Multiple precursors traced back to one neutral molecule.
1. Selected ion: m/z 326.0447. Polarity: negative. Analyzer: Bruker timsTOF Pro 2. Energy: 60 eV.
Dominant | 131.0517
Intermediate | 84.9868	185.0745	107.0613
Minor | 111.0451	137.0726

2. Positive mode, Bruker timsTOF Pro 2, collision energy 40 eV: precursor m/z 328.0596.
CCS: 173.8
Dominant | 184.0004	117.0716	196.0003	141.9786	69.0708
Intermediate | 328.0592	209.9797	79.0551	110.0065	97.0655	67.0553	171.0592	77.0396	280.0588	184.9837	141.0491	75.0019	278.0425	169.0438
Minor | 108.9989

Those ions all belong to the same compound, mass 327.0520 from 326.0447 as [M-H]-; 327.0523 from 328.0596 as [M+H]+.
Best-fit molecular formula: C13H14FN3O2S2
Major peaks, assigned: from the [M-H]- precursor, 131.0517 C6H8FO2-; 111.0451 C6H7O2-; 84.9868 C2HN2S-
Chemical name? 4-(fluoromethyl)-N-[3-(thiophen-2-yl)-1,2,4-thiadiazol-5-yl]oxane-4-carboxamide
Proposed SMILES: O=C(Nc1nc(-c2cccs2)ns1)C1(CF)CCOCC1
